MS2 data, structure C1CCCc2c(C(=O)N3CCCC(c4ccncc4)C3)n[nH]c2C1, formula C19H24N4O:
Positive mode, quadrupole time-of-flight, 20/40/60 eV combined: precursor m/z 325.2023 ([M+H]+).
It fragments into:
91.0549 3 C7H7+
93.0579 3 C6H7N+
94.0651 3 C6H8N+
108.0811 5 C7H10N+
117.0575 2 C8H7N+
118.0655 3 C8H8N+
120.0813 23 C8H10N+
130.0666 5 C9H8N+
131.0734 4 C9H9N+
132.0809 3 C9H10N+
135.0924 11 C8H11N2+
146.0969 26 C10H12N+
163.0870 77 C9H11N2O+
163.1235 3 C10H15N2+
325.2028 100 C19H25N4O+
CCS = 183.8
